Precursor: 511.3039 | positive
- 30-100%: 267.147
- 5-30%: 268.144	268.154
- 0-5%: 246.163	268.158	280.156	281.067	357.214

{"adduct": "[2M+Na]+", "formula": "C15H20N2O", "instrument": "Bruker timsTOF Pro 2", "collision_energy": "20 eV", "ccs": "225.0"}
